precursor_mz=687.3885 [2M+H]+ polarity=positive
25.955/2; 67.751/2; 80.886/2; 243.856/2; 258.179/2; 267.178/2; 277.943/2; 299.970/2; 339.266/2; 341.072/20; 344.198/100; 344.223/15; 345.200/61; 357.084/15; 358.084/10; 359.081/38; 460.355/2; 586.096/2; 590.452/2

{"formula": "C19H25N3O3", "precursor_ion": "C38H51N6O6+", "name": "3-(oxan-2-yl)-N-[2-(oxolan-2-yl)-1H-1,3-benzodiazol-5-yl]propanamide", "smiles": "O=C(CCC1CCCCO1)Nc1ccc2[nH]c(C3CCCO3)nc2c1", "instrument": "Bruker timsTOF Pro 2", "collision_energy": "40 eV", "ccs": "258.6"}
